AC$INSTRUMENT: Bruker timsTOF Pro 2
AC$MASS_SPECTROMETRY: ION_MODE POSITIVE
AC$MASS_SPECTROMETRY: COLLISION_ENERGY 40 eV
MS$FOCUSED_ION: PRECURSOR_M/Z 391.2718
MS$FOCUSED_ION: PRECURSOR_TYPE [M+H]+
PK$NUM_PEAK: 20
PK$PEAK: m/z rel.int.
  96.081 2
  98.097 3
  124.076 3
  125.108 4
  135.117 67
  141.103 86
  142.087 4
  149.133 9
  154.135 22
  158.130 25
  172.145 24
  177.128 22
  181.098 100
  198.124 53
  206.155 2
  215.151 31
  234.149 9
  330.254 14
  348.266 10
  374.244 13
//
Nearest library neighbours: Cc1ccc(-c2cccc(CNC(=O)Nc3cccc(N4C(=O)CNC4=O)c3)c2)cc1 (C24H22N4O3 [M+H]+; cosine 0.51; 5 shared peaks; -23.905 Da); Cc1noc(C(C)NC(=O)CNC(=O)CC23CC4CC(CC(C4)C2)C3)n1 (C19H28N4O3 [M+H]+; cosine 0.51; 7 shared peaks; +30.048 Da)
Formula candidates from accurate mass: C21H34N4O3 (+3.7 ppm), C18H35F5N2O (-6.2 ppm), C15H35N8O2P (+6.3 ppm), C16H34F4N4O2 (+7.0 ppm); 24 CHNOPSFCl formulas within 10 ppm
Give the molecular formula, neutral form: C21H34N4O3
Which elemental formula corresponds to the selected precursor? C21H35N4O3+
Major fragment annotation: 181.098 C9H13N2O2+, 141.103 C7H13N2O+, 135.117 C10H15+
Molecular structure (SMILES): NC(=O)N1CCCC(CNC(=O)CNC(=O)CC23CC4CC(CC(C4)C2)C3)C1
Compound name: 3-({2-[2-(adamantan-1-yl)acetamido]acetamido}methyl)piperidine-1-carboxamide
